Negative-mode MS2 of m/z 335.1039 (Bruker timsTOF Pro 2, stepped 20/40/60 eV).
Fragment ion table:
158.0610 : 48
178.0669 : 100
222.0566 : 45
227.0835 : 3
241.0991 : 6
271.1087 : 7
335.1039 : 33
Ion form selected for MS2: [M-H]-
Candidate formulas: C16H17FN2O5 (-2.9 ppm), C19H19ClF2O (+5.7 ppm), C18H19F2O2P (+6.3 ppm); 84 CHNOPSFCl formulas within 10 ppm
Top-ranked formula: C16H17FN2O5
Which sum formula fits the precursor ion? C16H16FN2O5-
Which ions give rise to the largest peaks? 271.1087 C15H15N2O3-; 178.0669 C10H9FNO-; 158.0610 C10H8NO-
How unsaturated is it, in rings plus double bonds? 9
Elucidated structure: O=C(O)C1COCCN1C(=O)c1cc(N2CCCC2=O)ccc1F
